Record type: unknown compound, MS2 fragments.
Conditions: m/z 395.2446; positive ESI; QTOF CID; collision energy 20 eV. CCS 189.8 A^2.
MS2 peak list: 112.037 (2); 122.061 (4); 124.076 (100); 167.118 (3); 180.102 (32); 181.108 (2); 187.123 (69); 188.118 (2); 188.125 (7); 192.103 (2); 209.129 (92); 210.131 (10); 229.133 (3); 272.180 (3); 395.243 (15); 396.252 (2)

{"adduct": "[M+H]+", "formula": "C23H30N4O2", "rdbe": "11", "smiles": "Cc1nn(Cc2ccccc2)c(C)c1C1COCCN1C(=O)C=C1CCNCC1"}
